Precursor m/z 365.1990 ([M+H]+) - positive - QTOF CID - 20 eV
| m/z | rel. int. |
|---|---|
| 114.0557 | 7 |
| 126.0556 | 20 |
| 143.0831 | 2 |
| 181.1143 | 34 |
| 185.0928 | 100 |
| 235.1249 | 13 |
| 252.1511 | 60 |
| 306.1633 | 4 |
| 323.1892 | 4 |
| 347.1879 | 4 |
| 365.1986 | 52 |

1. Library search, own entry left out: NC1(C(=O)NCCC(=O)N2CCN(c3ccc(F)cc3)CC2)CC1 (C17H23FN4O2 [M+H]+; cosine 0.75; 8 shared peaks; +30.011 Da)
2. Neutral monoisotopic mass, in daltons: 364.1911
3. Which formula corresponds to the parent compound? C18H25FN4O3
4. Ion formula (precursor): C18H26FN4O3+
5. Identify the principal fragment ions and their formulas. 252.1511 C13H19FN3O+; 185.0928 C8H13N2O3+; 181.1143 C10H14FN2+
6. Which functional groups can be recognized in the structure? amide; aniline nitrogen; benzene ring; piperazine; aryl fluoride
7. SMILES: CC(=O)NCCC(=O)NCCC(=O)N1CCN(c2ccc(F)cc2)CC1
